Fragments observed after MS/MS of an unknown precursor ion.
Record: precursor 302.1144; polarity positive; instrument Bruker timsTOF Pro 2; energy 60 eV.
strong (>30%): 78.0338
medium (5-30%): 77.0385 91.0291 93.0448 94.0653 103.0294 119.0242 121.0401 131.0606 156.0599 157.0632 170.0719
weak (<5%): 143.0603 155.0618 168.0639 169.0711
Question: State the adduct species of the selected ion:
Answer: [M+H]+
Question: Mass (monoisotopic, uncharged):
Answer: 301.1063
Question: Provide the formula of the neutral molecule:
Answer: C15H15N3O4
Question: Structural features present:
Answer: ester, amide, methoxy, pyridine
Question: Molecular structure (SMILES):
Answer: COC(=O)c1ncccc1NC(=O)c1noc2c1CCCC2
